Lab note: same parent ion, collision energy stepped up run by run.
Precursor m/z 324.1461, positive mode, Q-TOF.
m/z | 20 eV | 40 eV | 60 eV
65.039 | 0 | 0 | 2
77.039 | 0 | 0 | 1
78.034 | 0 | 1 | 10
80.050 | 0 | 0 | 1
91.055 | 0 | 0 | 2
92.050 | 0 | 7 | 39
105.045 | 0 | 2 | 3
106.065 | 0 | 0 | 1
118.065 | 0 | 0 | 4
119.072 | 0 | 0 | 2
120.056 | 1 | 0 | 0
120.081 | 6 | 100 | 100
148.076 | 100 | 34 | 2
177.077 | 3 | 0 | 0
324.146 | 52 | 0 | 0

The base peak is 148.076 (C9H10NO+) when the collision energy is low and 120.081 (C8H10N+) when it is high.
{"adduct": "[M+H]+", "fragments": "148.076 C9H10NO+; 120.081 C8H10N+; 92.050 C6H6N+; 78.034 C5H4N+", "formula": "C17H17N5O2", "smiles": "O=C(CCCc1ccccn1)NCc1nc(-c2ccccn2)no1"}
